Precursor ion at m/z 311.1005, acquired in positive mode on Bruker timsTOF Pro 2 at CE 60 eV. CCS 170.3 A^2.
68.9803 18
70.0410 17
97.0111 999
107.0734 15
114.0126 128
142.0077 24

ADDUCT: [M+H]+
NEUTRAL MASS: 310.0922
FORMULA: C13H18N4OS2
PRECURSOR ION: C13H19N4OS2+
SMILES: C(Sc1nncn1C(C)C)C(=O)N(C)Cc1cccs1
